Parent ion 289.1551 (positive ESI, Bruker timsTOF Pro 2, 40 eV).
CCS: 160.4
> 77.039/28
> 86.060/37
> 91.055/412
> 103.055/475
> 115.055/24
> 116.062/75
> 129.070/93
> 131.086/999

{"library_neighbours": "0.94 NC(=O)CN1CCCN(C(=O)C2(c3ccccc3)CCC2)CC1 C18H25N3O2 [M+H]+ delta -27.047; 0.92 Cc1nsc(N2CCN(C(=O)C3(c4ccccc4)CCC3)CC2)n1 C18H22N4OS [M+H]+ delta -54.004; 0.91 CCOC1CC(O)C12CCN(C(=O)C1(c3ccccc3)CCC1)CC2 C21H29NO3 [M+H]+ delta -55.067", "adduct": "[M+H]+", "formula": "C16H20N2O3", "diagnostic_ions": "77.039 = phenyl", "smiles": "NC(=O)C1CN(C(=O)C2(c3ccccc3)CCC2)CCO1"}
